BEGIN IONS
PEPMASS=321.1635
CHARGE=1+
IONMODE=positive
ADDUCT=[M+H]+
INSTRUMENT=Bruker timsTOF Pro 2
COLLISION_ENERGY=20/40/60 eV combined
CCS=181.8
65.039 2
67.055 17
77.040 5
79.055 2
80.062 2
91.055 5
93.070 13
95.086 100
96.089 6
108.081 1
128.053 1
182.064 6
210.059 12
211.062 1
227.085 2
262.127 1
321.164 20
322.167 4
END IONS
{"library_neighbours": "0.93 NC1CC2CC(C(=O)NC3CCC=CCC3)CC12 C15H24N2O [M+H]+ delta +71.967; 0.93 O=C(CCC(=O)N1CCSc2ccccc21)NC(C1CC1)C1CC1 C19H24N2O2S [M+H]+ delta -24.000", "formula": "C17H24N2O2S", "fragments": "210.059 C10H12NO2S+, 182.064 C9H12NOS+, 95.086 C7H11+, 93.070 C7H9+, 91.055 C7H7+, 77.040 C6H5+, 67.055 C5H7+", "rdbe": "7", "groups": "amide, thioether", "smiles": "O=C(CSCc1noc2c1CCCC2)NC(C1CC1)C1CC1", "name": "N-(dicyclopropylmethyl)-2-{[(4,5,6,7-tetrahydro-1,2-benzoxazol-3-yl)methyl]sulfanyl}acetamide"}
